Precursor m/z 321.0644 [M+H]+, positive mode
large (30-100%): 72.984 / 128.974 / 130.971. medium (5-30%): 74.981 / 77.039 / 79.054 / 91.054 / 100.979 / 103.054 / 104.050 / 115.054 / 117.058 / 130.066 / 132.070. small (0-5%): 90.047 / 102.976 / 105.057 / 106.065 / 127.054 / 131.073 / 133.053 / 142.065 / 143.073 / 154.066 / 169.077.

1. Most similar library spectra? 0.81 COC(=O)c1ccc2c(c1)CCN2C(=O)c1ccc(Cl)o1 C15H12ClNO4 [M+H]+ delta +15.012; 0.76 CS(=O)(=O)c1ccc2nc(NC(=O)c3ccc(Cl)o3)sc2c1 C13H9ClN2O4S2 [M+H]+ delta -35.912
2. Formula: C15H13ClN2O4
3. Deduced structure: Cc1c(NC(=O)c2ccc(Cl)o2)cccc1N1CCOC1=O
4. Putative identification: 5-chloro-N-[2-methyl-3-(2-oxo-1,3-oxazolidin-3-yl)phenyl]furan-2-carboxamide
5. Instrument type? Bruker timsTOF Pro 2
6. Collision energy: 60 eV
7. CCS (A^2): 170.0
